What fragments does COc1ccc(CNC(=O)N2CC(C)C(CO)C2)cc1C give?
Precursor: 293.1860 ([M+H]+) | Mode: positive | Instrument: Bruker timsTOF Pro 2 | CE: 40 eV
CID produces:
>30% at m/z 135.081 [C9H11O+].
5-30% at m/z 91.055 [C7H7+],142.087 [C7H12NO2+].
<5% at m/z 79.055 [C6H7+],81.070 [C6H9+],98.097 [C6H12N+],119.049 [C8H7O+],120.057 [C8H8O+].
Ion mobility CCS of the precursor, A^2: 174.7
